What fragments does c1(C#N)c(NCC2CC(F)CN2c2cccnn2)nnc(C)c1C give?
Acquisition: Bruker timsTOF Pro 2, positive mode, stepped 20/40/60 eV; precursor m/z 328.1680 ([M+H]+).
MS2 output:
|Peak m/z|Int. [%]|ion|
|-----|-----|-----|
|80.050|3|C5H6N+|
|108.056|2|C5H6N3+|
|119.061|2|C7H7N2+|
|120.058|4|C6H6N3+|
|132.058|6||
|133.073|4||
|134.072|9|C7H8N3+|
|160.088|54|C9H10N3+|
|180.094|78|C9H11FN3+|
|187.099|4|C10H11N4+|
|213.114|13|C12H13N4+|
|308.163|12|C16H18N7+|
|328.169|100|C16H19FN7+|
Collision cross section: 175.9
